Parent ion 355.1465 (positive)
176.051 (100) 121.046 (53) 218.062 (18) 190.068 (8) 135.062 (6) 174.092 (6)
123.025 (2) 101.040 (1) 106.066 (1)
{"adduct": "[M+H]+", "candidate_formulas": "C12H26N4O4S2 (-0.9 ppm), C22H23ClO2 (+1.6 ppm), C20H19FN2O3 (+3.5 ppm), C12H20F6N2O3 (+4.0 ppm); 78 CHNOPSFCl formulas within 10 ppm", "formula": "C20H19FN2O3", "smiles": "COCc1ccc(NC(=O)CCc2ncc(-c3ccc(F)cc3)o2)cc1", "instrument": "Bruker timsTOF Pro 2", "collision_energy": "40 eV", "ccs": "194.7"}
